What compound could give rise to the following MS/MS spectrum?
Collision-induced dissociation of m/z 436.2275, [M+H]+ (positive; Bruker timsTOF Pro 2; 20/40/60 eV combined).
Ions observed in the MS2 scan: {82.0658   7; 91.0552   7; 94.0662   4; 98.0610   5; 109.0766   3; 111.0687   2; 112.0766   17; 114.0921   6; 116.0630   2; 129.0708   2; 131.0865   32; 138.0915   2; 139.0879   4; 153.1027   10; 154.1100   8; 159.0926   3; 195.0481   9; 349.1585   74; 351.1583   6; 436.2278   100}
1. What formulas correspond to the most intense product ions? 349.1585 C18H25N2O3S+; 195.0481 C10H11O2S+; 153.1027 C8H13N2O+; 131.0865 C10H11+; 112.0766 C6H10NO+
2. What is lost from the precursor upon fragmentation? C4H9NO (morpholine) to 349.1585
3. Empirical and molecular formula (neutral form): C22H33N3O4S
4. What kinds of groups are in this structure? amide, tertiary amine, sulfonamide, benzene ring, piperidine, morpholine
5. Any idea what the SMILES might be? O=C(NCCN1CCOCC1)C1CCN(S(=O)(=O)c2ccc3c(c2)CCCC3)CC1
6. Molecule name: N-[2-(morpholin-4-yl)ethyl]-1-(5,6,7,8-tetrahydronaphthalene-2-sulfonyl)piperidine-4-carboxamide
